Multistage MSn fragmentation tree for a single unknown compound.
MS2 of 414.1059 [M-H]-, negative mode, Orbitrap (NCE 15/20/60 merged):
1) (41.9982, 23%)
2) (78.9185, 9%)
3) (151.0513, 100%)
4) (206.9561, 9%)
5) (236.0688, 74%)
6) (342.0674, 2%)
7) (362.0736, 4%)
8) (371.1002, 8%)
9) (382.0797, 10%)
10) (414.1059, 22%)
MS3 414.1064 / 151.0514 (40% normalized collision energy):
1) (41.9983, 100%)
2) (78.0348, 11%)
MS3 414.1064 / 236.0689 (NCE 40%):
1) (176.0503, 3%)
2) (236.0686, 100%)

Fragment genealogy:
C21H15F3N3O3-, minus C14H8F3NO gives C7H7N2O2-
C21H15F3N3O3-, minus C8H6N2O3 gives C13H9F3N-
Formula: C21H16F3N3O3
Smiles: COc1ccncc1C(=O)NC(=O)Nc1ccc(-c2ccccc2)c(C(F)(F)F)c1
Name: S1P1 Agonist III
